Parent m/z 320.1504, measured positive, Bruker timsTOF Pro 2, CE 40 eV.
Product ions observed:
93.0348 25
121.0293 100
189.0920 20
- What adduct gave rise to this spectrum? [M+H]+
- Anyone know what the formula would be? C17H21NO5
- Write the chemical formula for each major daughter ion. 189.0920 C12H13O2+; 121.0293 C7H5O2+; 93.0348 C6H5O+
- Assigned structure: C1CN(C(=O)c2cccc(OC3CCCC3)c2)C(C(=O)O)CO1
